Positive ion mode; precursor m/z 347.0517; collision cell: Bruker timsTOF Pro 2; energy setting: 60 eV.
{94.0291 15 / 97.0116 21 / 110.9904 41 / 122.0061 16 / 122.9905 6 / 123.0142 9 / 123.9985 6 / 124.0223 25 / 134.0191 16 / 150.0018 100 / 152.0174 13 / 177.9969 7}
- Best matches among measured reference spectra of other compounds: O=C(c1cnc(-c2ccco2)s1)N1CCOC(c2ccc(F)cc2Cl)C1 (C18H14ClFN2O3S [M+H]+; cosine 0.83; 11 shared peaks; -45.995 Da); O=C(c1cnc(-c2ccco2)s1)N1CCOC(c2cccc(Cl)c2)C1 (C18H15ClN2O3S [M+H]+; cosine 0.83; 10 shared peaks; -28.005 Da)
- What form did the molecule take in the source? [M+H]+
- Formula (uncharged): C16H14N2O3S2
- Major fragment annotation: 152.0174 C7H6NOS+; 150.0018 C7H4NOS+; 134.0191 C8H6S+; 124.0223 C6H6NS+; 122.0061 C6H4NS+; 110.9904 C5H3OS+; 97.0116 C5H5S+; 94.0291 C5H4NO+
- Contained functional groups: amide; morpholine; furan; thiophene; thiazole
- Candidate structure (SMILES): c1(-c2ccco2)ncc(C(=O)N2CCOC(c3ccsc3)C2)s1
- Name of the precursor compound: 4-[2-(furan-2-yl)-1,3-thiazole-5-carbonyl]-2-(thiophen-3-yl)morpholine
